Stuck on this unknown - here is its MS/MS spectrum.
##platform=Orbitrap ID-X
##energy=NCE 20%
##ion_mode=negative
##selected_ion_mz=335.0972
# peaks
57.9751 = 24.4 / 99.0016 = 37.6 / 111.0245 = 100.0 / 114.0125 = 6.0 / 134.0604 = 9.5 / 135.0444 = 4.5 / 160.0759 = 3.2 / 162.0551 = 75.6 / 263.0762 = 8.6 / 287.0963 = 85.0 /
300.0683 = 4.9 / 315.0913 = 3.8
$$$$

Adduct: [M-H]-
Formula: C15H17FN4O2S
Rdbe: 9
Smiles: C1C(NC(=O)C(C)Oc2ccccc2F)CN1c1nnc(C)s1
